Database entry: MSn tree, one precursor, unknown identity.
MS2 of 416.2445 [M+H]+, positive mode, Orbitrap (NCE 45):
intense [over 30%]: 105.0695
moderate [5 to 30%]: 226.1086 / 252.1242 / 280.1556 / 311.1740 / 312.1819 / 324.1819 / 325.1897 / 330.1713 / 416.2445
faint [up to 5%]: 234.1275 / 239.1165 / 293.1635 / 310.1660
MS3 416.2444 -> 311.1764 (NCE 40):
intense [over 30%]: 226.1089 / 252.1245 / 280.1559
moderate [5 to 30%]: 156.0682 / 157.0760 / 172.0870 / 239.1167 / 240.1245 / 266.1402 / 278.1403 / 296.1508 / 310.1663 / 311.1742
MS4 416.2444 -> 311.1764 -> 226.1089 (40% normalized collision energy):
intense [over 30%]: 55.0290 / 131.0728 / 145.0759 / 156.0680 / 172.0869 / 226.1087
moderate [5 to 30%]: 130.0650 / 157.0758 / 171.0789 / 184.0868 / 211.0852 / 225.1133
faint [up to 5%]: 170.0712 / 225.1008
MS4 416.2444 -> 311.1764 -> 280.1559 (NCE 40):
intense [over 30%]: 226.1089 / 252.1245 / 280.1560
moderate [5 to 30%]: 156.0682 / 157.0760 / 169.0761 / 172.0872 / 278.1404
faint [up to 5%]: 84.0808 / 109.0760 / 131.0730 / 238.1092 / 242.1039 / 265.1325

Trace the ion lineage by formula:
C25H30N5O+ -(C8H9)-> C17H21N5O+ -(C5H9O)-> C12H12N5+
C25H30N5O+ -(C8H9)-> C17H21N5O+ -(CH3O)-> C16H18N5+
Question: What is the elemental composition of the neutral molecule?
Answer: C25H29N5O
Question: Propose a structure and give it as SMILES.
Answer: COCC1CCN(c2nnc(-c3cn(C)c4ccccc34)n2CCc2ccccc2)C1
